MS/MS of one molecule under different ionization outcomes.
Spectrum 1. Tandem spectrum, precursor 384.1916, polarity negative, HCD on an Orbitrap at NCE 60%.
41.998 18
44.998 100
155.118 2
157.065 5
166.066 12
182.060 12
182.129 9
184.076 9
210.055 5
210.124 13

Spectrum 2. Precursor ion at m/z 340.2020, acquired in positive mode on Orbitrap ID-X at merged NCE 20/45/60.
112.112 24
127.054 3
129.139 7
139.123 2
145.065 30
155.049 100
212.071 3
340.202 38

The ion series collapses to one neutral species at 339.1934 from 384.1916 as [M+HCOO]-, 339.1947 from 340.2020 as [M+H]+.
Formula	C20H25N3O2
Fragments	from the [M+HCOO]- precursor, 210.124 C10H16N3O2-; 184.076 C12H10NO-; 182.060 C12H8NO-; 166.066 C12H8N-; 41.998 CNO-
Smiles	CN1CCC(CNC(=O)CNC(=O)c2ccc3ccccc3c2)CC1
